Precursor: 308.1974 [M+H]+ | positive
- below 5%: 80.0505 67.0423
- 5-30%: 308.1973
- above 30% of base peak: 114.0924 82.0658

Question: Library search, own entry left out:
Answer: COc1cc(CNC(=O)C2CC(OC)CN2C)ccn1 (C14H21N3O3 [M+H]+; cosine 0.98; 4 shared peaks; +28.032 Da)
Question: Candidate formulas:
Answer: C16H25N3O3 (+1.7 ppm), C13H26FN3O4 (-2.0 ppm), C15H30ClNO3 (-4.2 ppm), C10H26N7O2P (+5.1 ppm), C14H24F3N3O (+9.7 ppm); 14 CHNOPSFCl formulas within 10 ppm
Question: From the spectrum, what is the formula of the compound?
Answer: C16H25N3O3
Question: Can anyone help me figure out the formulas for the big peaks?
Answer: 114.0924 C6H12NO+, 82.0658 C5H8N+
Question: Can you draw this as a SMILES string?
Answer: COCCN(Cc1cccnc1)C(=O)C1CC(OC)CN1C
Question: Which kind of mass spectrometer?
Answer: Bruker timsTOF Pro 2
Question: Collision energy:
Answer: 20/40/60 eV combined
Question: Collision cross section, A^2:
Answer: 170.5
